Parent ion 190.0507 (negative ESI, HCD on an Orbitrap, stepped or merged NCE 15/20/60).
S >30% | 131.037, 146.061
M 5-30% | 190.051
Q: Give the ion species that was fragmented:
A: [M-H]-
Q: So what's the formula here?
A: C10H9NO3
Q: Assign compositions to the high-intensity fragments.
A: 146.061 C9H8NO-, 131.037 C8H5NO-
Q: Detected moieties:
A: carboxylic acid; methoxy; benzene ring; indole
Q: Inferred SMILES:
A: COc1ccc2cc(C(=O)O)[nH]c2c1
